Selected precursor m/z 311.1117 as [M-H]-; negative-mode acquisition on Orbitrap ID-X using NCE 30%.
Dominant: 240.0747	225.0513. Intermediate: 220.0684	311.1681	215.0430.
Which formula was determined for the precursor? C14H14F3N4O-. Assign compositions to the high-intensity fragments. 240.0747 C11H9F3N3-, 220.0684 C11H8F2N3-. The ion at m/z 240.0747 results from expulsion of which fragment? C3H5NO. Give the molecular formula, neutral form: C14H15F3N4O. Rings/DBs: 8. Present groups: amide; aniline nitrogen; benzene ring; pyrimidine; trifluoromethyl. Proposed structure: c1(C(F)(F)F)nc(N(C)CC(=O)NCC)c2ccccc2n1.
